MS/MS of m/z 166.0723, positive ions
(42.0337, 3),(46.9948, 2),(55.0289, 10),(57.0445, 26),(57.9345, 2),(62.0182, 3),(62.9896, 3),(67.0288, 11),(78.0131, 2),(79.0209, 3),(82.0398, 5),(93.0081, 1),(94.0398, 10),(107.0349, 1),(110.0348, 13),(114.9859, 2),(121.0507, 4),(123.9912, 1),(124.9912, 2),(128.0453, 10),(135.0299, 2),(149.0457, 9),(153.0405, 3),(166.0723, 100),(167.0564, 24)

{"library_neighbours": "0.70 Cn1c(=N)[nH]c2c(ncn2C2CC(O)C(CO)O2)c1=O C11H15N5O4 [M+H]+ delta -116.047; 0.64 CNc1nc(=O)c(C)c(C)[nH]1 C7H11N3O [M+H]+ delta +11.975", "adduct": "[M+H]+", "neutral_mass": "165.0651", "candidate_formulas": "C6H7N5O (-0.2 ppm), C6H15NS2 (+2.6 ppm)", "formula": "C6H7N5O", "class": "Organoheterocyclic compounds > Imidazopyrimidines", "smiles": "CNc1nc(=O)c2[nH]cnc2[nH]1", "name": "N2-Methyl-guanine", "instrument": "Orbitrap ID-X, MSn scans merged into one pseudo-MS2", "collision_energy": "NCE 20/40/60 merged"}
